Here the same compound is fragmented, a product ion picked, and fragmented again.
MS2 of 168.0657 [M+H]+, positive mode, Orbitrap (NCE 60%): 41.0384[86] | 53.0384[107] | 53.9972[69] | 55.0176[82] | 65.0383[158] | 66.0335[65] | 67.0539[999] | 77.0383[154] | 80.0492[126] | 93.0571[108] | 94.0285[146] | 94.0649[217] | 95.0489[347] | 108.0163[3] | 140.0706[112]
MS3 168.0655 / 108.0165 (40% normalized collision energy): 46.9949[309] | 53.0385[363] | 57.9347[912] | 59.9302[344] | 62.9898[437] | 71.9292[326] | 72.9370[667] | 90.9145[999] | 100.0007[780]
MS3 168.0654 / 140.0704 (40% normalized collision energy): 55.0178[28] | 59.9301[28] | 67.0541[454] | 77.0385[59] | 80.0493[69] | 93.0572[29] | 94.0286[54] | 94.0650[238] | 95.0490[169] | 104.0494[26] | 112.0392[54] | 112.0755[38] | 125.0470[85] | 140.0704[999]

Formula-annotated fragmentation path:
C8H10NO3+, minus CO gives C7H10NO2+
Neutral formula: C8H9NO3. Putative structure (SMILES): CCc1c[nH]c(=O)c(C(=O)O)c1.
